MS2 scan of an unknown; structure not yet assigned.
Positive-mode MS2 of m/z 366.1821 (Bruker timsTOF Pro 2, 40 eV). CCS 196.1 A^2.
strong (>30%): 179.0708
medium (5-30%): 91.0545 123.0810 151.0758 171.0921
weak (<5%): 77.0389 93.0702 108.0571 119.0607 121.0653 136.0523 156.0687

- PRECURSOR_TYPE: [M+H]+
- Based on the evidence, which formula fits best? C21H23N3O3
- Report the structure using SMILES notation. c1(C2CCCN2C(=O)c2cc(OC)c(C)c(OC)c2)nc2ccccc2[nH]1
